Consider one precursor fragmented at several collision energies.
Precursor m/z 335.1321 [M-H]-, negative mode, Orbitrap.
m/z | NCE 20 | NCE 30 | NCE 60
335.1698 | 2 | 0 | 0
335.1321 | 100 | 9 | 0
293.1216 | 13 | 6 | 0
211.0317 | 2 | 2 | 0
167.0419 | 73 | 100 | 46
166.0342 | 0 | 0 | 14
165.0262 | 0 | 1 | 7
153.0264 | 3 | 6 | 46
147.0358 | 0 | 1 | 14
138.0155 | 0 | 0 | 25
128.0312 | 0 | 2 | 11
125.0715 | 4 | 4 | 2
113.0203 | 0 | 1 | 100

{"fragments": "293.1216 C14H15F2N4O-; 167.0419 C8H5F2N2-; 166.0342 C8H4F2N2-; 153.0264 C7H3F2N2-; 147.0358 C8H4FN2-; 138.0155 C7H2F2N-", "formula": "C16H18F2N4O2", "smiles": "CC(=O)N1CCC(NC(=O)Cn2cnc3cc(F)c(F)cc32)CC1"}
